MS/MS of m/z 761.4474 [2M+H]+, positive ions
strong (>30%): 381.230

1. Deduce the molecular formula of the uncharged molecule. C22H28N4O2
2. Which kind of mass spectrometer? Bruker timsTOF Pro 2
3. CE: 20 eV
4. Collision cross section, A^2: 272.8
